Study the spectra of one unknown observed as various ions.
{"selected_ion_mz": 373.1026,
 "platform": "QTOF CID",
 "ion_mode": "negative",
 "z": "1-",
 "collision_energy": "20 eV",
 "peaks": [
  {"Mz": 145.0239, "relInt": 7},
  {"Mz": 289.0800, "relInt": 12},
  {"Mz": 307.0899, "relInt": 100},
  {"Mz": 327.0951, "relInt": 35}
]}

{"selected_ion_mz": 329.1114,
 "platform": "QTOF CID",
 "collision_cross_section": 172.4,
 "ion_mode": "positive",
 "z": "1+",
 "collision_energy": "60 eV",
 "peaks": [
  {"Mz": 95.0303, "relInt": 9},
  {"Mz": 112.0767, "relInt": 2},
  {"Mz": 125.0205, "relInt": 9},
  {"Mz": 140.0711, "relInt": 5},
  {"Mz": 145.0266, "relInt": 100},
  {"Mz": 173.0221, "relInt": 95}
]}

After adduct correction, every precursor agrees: 328.1044 from 373.1026 as [M+HCOO]-; 328.1041 from 329.1114 as [M+H]+.
Formula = C15H15F3N2O3
Fragments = from the [M+HCOO]- precursor, 327.0951 C15H14F3N2O3-; 307.0899 C15H13F2N2O3-; 289.0800 C12H12F3N2O3-
Name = 3-(difluoromethyl)-N-[2-(2,6-dioxopiperidin-1-yl)ethyl]-2-fluorobenzamide
Smiles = O=C(NCCN1C(=O)CCCC1=O)c1cccc(C(F)F)c1F
